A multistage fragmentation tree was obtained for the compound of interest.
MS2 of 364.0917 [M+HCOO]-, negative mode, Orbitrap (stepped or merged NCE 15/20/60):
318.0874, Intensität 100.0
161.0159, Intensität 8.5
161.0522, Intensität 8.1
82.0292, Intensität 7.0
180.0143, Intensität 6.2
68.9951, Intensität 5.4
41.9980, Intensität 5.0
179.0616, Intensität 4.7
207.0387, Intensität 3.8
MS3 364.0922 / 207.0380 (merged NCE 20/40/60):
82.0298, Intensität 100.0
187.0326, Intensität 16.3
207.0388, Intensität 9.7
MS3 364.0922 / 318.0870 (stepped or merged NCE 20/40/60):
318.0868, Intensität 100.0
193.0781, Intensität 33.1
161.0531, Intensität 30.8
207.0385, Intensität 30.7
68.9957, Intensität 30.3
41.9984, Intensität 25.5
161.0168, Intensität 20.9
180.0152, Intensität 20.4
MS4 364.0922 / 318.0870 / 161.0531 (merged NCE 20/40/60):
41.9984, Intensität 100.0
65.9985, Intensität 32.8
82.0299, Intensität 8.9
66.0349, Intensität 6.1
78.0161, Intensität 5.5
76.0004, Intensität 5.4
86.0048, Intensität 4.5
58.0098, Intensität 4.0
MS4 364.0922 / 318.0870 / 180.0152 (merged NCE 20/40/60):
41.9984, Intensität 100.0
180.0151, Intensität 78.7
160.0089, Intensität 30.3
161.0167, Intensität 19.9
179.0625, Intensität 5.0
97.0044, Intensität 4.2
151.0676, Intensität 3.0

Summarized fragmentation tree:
C14H14F4N3O4-, minus CH2O2 gives C13H12F4N3O2-, minus C7H5F2NO gives C6H7F2N2O-
C14H14F4N3O4-, minus CH2O2 gives C13H12F4N3O2-, minus C8H9FN gives C5H3F3N2O2-
Proposed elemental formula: C13H13F4N3O2
Any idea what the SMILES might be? O=C(CN1CCN(c2ccc(F)cc2)C1=O)NCC(F)(F)F
